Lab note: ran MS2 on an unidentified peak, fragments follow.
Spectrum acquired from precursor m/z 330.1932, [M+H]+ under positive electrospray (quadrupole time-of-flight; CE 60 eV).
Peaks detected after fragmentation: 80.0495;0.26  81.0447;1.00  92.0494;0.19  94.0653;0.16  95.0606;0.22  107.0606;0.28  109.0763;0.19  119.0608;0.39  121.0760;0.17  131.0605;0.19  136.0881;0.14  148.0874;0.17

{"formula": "C17H23N5O2", "smiles": "c1cc(C2OCCC2NCc2nc(C3CC3)no2)n(CC2CC2)n1"}
